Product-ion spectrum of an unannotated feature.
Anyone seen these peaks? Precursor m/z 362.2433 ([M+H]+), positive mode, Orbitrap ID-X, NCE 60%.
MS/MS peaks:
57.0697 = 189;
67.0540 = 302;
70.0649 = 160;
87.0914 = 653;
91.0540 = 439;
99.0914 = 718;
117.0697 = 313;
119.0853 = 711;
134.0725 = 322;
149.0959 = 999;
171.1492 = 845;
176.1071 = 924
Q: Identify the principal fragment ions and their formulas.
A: 176.1071 C11H14NO+, 171.1492 C9H19N2O+, 149.0959 C10H13O+, 134.0725 C9H10O+, 119.0853 C9H11+, 99.0914 C5H11N2+, 91.0540 C7H7+, 87.0914 C4H11N2+
Q: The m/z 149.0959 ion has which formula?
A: C10H13O+
Q: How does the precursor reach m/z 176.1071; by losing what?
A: C9H18N2O2
Q: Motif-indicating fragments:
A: 91.0540 = benzyl/tropylium; 57.0697 = butyl cation
Q: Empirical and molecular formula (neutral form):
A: C20H31N3O3
Q: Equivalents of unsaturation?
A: 7
Q: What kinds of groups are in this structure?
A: methoxy, tertiary amine, urea, benzene ring, piperazine
Q: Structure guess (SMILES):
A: COc1ccc(C)cc1C(C)NC(=O)N1CCN(C2CCOCC2)CC1
